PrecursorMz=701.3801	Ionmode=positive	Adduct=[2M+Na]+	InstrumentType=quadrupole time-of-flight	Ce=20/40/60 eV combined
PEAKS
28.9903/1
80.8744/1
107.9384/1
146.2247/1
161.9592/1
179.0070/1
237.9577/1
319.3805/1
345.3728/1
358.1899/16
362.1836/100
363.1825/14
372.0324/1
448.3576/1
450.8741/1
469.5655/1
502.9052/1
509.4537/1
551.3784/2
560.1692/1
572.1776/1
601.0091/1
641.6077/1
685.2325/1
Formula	C20H25N3O2
Precursor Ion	C40H50N6NaO4+
Fragments	362.1836 C20H25N3NaO2+
